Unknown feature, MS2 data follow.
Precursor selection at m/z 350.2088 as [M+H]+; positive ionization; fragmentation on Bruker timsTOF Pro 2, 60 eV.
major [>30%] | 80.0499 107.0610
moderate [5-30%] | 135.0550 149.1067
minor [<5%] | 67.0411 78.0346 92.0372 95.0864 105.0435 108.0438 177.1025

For [M+H]+ the neutral molecule weighs 350.2088 - 1.0073 = 349.2015.
formula_candidates=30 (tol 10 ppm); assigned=C18H27N3O4; error=+3.9 ppm; rdbe=7
Assign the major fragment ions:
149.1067 C9H13N2+, loss of C9H15NO4
135.0550 C7H7N2O+, loss of C11H21NO3
107.0610 C6H7N2+, loss of C12H21NO4
80.0499 C5H6N+, loss of C13H22N2O4
The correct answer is 3-[(5-cyclopropyl-1-propyl-1H-pyrazol-4-yl)formamido]-2-(oxan-4-yl)propanoic acid, C18H27N3O4, SMILES CCCn1ncc(C(=O)NCC(C(=O)O)C2CCOCC2)c1C1CC1.
Record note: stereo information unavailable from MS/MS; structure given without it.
